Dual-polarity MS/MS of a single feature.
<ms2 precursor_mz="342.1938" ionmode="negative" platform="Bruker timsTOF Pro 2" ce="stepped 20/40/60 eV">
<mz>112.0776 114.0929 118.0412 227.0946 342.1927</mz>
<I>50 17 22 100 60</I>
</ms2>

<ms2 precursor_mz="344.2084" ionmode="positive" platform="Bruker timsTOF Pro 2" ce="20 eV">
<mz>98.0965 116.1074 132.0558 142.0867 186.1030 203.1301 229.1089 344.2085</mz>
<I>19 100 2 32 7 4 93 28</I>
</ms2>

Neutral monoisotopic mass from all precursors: 343.2011 from 342.1938 as [M-H]-, 343.2011 from 344.2084 as [M+H]+.
FORMULA: C18H25N5O2
FRAGMENTS: from the [M-H]- precursor, 227.0946 C12H11N4O-, 118.0412 C6H4N3-, 114.0929 C6H12NO-, 112.0776 C6H10NO-
SMILES: CC(O)C1CCN(C(=O)NC2CCN(c3ccc(C#N)cn3)CC2)C1
